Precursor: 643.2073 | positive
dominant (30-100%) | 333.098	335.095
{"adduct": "[2M+Na]+", "neutral_mass": "310.1084", "formula": "C15H19ClN2O3", "instrument": "Bruker timsTOF Pro 2", "collision_energy": "40 eV", "ccs": "239.8"}
